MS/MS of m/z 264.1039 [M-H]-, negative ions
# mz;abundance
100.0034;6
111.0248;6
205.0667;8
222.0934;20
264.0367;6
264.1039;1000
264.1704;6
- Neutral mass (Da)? 265.1114
- What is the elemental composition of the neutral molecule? C14H16FNO3
- Number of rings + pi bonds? 7
- Connectivity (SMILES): CC(=O)N1CCC(C(=O)c2cc(F)ccc2O)CC1
- Instrument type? Orbitrap ID-X
- Which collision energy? 20% (normalized)
